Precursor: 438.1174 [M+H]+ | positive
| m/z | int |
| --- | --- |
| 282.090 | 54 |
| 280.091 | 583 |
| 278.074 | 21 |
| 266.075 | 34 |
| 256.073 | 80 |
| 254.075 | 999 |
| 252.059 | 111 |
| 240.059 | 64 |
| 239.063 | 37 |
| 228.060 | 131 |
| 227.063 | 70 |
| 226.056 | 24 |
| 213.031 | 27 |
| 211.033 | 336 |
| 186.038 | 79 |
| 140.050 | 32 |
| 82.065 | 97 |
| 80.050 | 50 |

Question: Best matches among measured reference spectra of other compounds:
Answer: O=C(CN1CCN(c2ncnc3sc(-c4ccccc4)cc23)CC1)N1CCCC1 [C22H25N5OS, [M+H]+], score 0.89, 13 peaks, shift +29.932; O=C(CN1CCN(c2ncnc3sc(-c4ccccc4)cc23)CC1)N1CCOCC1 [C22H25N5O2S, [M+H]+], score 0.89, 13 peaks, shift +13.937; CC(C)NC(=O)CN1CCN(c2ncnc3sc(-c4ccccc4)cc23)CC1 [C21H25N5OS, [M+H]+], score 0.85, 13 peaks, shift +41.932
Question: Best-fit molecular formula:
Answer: C20H19N7OS2
Question: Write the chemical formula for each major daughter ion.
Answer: 280.091 C16H14N3S+, 254.075 C14H12N3S+, 252.059 C14H10N3S+, 240.059 C13H10N3S+, 228.060 C12H10N3S+, 211.033 C12H7N2S+, 82.065 C5H8N+, 80.050 C5H6N+
Question: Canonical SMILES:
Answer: O=C(CN1CCN(c2ncnc3sc(-c4ccccc4)cc23)CC1)Nc1nncs1
Question: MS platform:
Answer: Bruker timsTOF Pro 2
Question: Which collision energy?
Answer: 60 eV
Question: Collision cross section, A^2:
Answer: 203.8
